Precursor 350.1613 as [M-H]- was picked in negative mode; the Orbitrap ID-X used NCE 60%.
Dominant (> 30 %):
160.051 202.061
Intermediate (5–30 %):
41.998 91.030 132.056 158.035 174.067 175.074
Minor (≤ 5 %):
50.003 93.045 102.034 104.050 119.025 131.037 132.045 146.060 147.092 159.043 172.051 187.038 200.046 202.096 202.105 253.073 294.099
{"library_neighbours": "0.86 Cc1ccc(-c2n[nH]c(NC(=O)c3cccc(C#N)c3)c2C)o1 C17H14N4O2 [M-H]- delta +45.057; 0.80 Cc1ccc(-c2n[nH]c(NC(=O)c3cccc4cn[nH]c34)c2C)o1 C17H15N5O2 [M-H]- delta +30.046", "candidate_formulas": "C19H29NOS2 (-1.4 ppm), C19H21N5O2 (-2.7 ppm), C12H26FN7S2 (+3.0 ppm); 21 CHNOPSFCl formulas within 5 ppm", "formula": "C19H21N5O2", "fragments": "202.061 C10H8N3O2-; 175.074 C9H9N3O-; 174.067 C9H8N3O-; 160.051 C8H6N3O-; 158.035 C8H4N3O-; 132.056 C7H6N3-; 91.030 C5H3N2-; 41.998 CNO-", "smiles": "c1(C)ccc(-c2[nH]nc(NC(=O)c3ccc(NCC4CC4)nc3)c2C)o1"}
